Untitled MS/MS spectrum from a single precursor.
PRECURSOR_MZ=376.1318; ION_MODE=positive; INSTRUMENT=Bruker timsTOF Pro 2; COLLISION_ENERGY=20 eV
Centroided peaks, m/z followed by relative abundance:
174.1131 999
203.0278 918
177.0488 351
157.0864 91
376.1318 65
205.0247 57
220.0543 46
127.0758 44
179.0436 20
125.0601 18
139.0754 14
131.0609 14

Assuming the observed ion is [M+H]+, M is 376.1318 - 1.0073 = 375.1245 Da.
105 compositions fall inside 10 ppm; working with C18H21N3O4S (-2.0 ppm; RDBE 10).
Peak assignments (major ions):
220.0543 C10H10N3OS+, loss of C8H12O3
203.0278 C10H7N2OS+, loss of C8H15NO3
177.0488 C9H9N2S+, loss of C9H13NO4
174.1131 C8H16NO3+, loss of C10H6N2OS
157.0864 C8H13O3+, loss of C10H9N3OS
Likely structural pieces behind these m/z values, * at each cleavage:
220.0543 *NC(=O)Nc1ncc(-c2ccccc2)s1
203.0278 *C(=O)Nc1ncc(-c2ccccc2)s1
177.0488 *Nc1ncc(-c2ccccc2)s1
174.1131 *NC1(CC(=O)OC)CCOCC1
What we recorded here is methyl 2-(4-{[(5-phenyl-1,3-thiazol-2-yl)carbamoyl]amino}oxan-4-yl)acetate, with formula C18H21N3O4S and SMILES COC(=O)CC1(NC(=O)Nc2ncc(-c3ccccc3)s2)CCOCC1.
